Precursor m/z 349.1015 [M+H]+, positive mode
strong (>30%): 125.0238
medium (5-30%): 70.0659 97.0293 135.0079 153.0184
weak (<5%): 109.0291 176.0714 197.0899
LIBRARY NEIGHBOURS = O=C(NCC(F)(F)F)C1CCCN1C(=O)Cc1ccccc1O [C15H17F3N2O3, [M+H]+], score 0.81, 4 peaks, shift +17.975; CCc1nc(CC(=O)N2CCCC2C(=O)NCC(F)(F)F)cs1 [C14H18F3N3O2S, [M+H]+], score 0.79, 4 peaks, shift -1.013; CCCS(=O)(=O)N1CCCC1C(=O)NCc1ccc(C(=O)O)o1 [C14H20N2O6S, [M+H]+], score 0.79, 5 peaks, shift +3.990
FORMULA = C14H15F3N2O5
FRAGMENTS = 153.0184 C7H5O4+; 135.0079 C7H3O3+; 125.0238 C6H5O3+; 70.0659 C4H8N+
GROUPS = carboxylic acid, amide, pyrrolidine, furan, trifluoromethyl
NAME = 2-(3-{2-[(2,2,2-trifluoroethyl)carbamoyl]pyrrolidine-1-carbonyl}furan-2-yl)acetic acid
SMILES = O=C(O)Cc1occc1C(=O)N1CCCC1C(=O)NCC(F)(F)F
INSTRUMENT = Bruker timsTOF Pro 2
COLLISION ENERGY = 40 eV
